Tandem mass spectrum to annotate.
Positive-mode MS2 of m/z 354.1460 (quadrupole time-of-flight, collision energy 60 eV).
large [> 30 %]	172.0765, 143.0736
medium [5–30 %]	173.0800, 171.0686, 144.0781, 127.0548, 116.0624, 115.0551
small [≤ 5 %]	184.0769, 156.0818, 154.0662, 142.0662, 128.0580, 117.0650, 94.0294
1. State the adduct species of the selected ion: [M+H]+
2. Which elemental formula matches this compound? C19H19N3O4
3. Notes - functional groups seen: methoxy, benzene ring, pyridine
4. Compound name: 5-{[5-(3-methoxyoxolan-3-yl)-1,3,4-oxadiazol-2-yl]methoxy}-2-phenylpyridine
5. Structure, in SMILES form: COC1(c2nnc(COc3ccc(-c4ccccc4)nc3)o2)CCOC1
